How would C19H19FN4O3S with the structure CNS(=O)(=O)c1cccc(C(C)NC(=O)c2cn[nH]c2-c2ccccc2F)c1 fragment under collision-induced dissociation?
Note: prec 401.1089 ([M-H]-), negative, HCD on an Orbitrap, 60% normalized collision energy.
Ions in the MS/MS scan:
196.0440:67[C9H10NO2S-] 184.0509:561[C10H6N3O-] 183.0431:999[C10H5N3O-] 161.0513:353 155.0485:55 141.0453:101 93.9964:85[CH4NO2S-] 65.9980:55
